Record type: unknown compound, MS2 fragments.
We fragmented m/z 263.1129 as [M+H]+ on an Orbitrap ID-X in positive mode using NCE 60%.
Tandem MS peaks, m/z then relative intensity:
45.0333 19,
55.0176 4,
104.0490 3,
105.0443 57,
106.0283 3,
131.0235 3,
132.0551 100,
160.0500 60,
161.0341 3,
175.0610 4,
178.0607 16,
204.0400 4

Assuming [M+H]+, what neutral mass results? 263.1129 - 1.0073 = 262.1056 Da.
Neutral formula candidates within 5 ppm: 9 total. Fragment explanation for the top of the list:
C7H15ClN8O -0.4 ppm, 38%
C7H14F4N4O2 +1.3 ppm, 30%
C10H16F2N4S -2.9 ppm, 23%
C12H14N4O3 -3.7 ppm, 100%
Highest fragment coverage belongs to C12H14N4O3, which deviates by -3.7 ppm and has RDBE 8.
Going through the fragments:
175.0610 C8H7N4O+, loss of C4H8O2
160.0500 C8H6N3O+, loss of C4H9NO2
132.0551 C7H6N3+, loss of C5H9NO3
55.0176 C3H3O+, loss of C9H12N4O2
45.0333 C2H5O+, loss of C10H10N4O2
Substructures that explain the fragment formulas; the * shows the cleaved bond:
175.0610 *Nc1ccc2[nH]nc(C(N)=O)c2c1
160.0500 *c1ccc2[nH]nc(C(N)=O)c2c1
132.0551 *Nc1ccc2[nH]nc(*)c2c1
55.0176 *CCC(*)=O
Formula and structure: C12H14N4O3; N(C(=O)CCOC)c1ccc2[nH]nc(C(N)=O)c2c1
